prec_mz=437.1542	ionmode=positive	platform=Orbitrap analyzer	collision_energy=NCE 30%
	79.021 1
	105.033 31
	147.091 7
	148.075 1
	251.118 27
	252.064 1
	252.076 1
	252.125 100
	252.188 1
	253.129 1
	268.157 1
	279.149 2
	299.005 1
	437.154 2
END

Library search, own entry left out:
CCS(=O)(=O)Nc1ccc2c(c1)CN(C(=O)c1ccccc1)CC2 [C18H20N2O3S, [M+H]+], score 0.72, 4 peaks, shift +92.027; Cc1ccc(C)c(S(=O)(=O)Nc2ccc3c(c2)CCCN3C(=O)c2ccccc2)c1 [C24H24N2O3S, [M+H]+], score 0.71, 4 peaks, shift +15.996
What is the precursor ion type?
[M+H]+
Give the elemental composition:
C24H24N2O4S
Resolved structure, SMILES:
O=C(c1ccccc1)N1CCCc2cc(NS(=O)(=O)CCOc3ccccc3)ccc21
